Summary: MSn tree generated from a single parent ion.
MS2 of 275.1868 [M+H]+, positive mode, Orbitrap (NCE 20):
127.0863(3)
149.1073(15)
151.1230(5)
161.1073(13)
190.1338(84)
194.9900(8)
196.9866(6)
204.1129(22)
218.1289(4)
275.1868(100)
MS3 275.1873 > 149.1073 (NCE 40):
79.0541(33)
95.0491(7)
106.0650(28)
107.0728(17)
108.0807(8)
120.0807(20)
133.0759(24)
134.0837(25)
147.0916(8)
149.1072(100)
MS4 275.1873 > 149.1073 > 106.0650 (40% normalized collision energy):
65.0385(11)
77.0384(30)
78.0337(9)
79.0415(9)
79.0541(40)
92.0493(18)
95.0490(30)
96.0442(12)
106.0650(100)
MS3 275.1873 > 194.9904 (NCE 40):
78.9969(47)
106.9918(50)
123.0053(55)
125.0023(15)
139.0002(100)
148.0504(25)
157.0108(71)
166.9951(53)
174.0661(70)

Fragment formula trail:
C15H23N4O+ -(C6H10N2O)-> C9H13N2+ -(C2H5N)-> C7H8N+
1. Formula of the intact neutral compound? C15H22N4O
2. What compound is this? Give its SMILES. C=CCNC(=O)CN1CCc2ccnc(N(C)C)c2C1
